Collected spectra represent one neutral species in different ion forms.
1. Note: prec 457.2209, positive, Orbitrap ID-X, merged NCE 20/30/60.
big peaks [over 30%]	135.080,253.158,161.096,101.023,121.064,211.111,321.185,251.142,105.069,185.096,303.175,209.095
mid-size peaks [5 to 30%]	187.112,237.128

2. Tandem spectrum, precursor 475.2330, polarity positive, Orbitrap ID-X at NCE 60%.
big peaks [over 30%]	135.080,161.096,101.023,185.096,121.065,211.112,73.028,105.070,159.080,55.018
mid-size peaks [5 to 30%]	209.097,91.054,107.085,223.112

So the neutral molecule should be 474.2242 from 457.2209 as [M+H-H2O]+, 474.2257 from 475.2330 as [M+H]+.
Formula	C26H34O8
Fragments	from the [M+H]+ precursor, 185.096 C13H13O+, 161.096 C11H13O+, 135.080 C9H11O+, 121.065 C8H9O+, 101.023 C4H5O3+
Smiles	CC1CC2C(C(O)CC3(C)C2CCC3(O)C(=O)COC(=O)CCC(=O)O)C2(C)C=CC(=O)C=C12
Name	Methylprednisolone hemisuccinate
